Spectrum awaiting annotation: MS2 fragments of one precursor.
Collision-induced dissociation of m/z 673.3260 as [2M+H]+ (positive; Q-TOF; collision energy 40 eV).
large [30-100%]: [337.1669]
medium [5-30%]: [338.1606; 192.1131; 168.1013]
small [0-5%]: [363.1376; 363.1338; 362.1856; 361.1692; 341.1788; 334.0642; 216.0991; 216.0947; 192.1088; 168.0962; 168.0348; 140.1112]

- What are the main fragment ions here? 337.1669 C19H21N4O2+; 192.1131 C10H14N3O+
- Label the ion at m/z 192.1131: C10H14N3O+
- Give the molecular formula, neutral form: C19H20N4O2
- Calc. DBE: 12
- Tentative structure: CCn1nc2c(cc1=O)CN(Cc1cc(-c3ccccc3)no1)CC2
